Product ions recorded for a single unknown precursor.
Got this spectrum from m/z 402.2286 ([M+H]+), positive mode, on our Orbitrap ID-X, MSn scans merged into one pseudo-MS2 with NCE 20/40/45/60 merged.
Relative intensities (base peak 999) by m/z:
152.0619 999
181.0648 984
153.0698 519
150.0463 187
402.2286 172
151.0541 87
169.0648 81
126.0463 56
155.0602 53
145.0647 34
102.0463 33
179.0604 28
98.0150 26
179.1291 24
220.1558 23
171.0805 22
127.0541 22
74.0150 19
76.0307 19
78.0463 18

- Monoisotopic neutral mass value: 401.2216
- Anyone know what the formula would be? C24H27N5O
- Substructure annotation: amide, benzene ring, piperazine, pyrimidine
- Write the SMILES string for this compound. CCNc1cc(C)nc(N2CCN(C(=O)c3ccc(-c4ccccc4)cc3)CC2)n1
